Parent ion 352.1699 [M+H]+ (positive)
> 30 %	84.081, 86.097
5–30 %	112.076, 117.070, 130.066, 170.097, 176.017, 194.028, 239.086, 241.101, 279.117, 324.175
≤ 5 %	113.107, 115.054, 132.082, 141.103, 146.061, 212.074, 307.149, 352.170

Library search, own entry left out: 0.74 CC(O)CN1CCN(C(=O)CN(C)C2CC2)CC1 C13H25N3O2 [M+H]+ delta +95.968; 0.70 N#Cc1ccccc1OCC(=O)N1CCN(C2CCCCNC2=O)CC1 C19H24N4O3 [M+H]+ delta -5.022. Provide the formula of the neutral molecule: C17H25N3O3S. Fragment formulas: 324.175 C16H26N3O2S+, 130.066 C9H8N+, 112.076 C6H10NO+, 86.097 C5H12N+, 84.081 C5H10N+. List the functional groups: lactam, tertiary amine, sulfonamide, benzene ring. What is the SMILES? CN(C)S(=O)(=O)c1cccc2c1CCN(C1CCCCNC1=O)C2. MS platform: Bruker timsTOF Pro 2. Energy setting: 40 eV. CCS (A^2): 183.7.
